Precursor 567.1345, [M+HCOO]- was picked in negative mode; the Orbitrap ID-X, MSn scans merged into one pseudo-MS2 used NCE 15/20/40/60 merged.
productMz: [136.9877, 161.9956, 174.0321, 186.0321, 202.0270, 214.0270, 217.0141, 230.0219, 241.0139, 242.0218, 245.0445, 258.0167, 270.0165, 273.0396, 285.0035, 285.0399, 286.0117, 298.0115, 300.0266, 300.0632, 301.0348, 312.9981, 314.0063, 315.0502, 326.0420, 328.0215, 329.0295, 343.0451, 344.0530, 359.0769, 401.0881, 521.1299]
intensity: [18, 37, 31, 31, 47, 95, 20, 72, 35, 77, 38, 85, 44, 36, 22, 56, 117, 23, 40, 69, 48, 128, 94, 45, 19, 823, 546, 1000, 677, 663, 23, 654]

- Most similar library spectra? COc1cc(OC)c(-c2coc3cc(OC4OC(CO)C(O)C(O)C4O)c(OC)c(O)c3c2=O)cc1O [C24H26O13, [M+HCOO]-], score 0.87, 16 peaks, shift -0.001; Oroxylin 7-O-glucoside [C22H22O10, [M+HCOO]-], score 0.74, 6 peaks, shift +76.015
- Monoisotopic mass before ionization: 522.1373
- Possible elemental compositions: C16H30Cl2F5N4O3P (+2.0 ppm), C24H26O13 (-2.0 ppm), C14H29F3N2O13S (+3.9 ppm), C33H14N8 (+4.1 ppm); 295 CHNOPSFCl formulas within 5 ppm
- Best-fit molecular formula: C24H26O13
- How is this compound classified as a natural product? Shikimates and Phenylpropanoids / Isoflavonoids / Isoflavones
- Functional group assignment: phenol, alcohol, methoxy, glycoside, benzene ring
- Inferred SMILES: COc1cc(-c2coc3cc(OC4OC(CO)C(O)C(O)C4O)c(OC)c(O)c3c2=O)cc(O)c1OC
- What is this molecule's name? Iridin
- Occurrence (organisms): Iris domestica, Iris tectorum, Iris pseudopumila, Iris pseudacorus and others
